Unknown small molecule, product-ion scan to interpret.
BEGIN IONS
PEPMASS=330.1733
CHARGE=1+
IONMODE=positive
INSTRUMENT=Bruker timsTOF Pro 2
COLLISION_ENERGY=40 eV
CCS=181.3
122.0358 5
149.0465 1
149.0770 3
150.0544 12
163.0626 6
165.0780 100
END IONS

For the [M+H]+ case the neutral comes to 330.1733 - 1.0073 = 329.1660 Da.
Formula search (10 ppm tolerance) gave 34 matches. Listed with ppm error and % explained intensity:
C14H21F2N5O2 -0.9 ppm, 100%
C17H20FN5O +2.5 ppm, 100%
C17H28FNS2 +4.0 ppm, 96%
C14H24FN5OS -7.7 ppm, 100%
C12H23N7O2S +8.0 ppm, 97%
Fragments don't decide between C17H20FN5O and C14H21F2N5O2 here. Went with C17H20FN5O (+2.5 ppm, RDBE 10).
Key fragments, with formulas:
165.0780 C7H9N4O+, loss of C10H12FN
163.0626 C7H7N4O+, loss of C10H14FN
150.0544 C6H6N4O+, loss of C11H15FN
149.0770 C10H10F+, loss of C7H11N5O
122.0358 C5H4N3O+, loss of C12H17FN2
Annotation: CN(C)c1ncc(NC(=O)N2CCCC2c2cccc(F)c2)cn1, C17H20FN5O
